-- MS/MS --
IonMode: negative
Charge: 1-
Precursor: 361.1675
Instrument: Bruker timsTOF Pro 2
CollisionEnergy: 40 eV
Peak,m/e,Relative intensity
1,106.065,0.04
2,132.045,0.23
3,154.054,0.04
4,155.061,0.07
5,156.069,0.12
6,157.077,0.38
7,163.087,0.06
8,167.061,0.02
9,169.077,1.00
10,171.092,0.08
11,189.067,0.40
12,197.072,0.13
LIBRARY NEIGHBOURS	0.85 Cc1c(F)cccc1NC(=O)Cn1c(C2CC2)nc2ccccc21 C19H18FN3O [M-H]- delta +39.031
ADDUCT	[M-H]-
NEUTRAL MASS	362.1743
CANDIDATE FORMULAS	C21H22N4O2 (+1.4 ppm), C18H26ClF3N2 (+3.1 ppm), C18H28F2O3S (+5.7 ppm), C9H19F5N10 (+9.2 ppm); 69 CHNOPSFCl formulas within 10 ppm
FORMULA	C21H22N4O2
FRAGMENTS	197.072 C12H9N2O-; 189.067 C10H9N2O2-; 169.077 C11H9N2-; 157.077 C10H9N2-; 132.045 C8H6NO-
SMILES	CNC(=O)c1cccc(NC(=O)Cn2c(C3CC3)nc3ccccc32)c1C
